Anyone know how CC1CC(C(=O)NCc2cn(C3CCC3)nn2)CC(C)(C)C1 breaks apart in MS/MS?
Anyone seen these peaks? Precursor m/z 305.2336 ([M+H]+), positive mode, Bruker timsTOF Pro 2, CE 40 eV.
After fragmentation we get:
69.0708	9
79.0551	13
83.0862	24
93.0580	5
108.0814	100
125.1335	14
136.0875	7
153.1144	11
CCS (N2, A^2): 185.4
